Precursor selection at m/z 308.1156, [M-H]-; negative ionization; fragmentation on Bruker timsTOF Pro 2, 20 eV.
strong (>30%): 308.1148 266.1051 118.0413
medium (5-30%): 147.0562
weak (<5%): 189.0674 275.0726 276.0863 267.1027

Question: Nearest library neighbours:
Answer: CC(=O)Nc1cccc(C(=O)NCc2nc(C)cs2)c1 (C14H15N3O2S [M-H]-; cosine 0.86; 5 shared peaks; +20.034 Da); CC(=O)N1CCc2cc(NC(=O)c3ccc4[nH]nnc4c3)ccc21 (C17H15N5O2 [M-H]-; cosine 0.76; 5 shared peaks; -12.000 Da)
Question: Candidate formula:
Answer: C16H15N5O2
Question: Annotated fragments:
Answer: 266.1051 C14H12N5O-, 189.0674 C10H9N2O2-, 147.0562 C8H7N2O-, 118.0413 C6H4N3-
Question: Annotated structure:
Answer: CC(=O)Nc1ccc(C)cc1NC(=O)c1cnn2ncccc12
Question: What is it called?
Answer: N-(2-acetamido-5-methylphenyl)pyrazolo[1,5-b]pyridazine-3-carboxamide
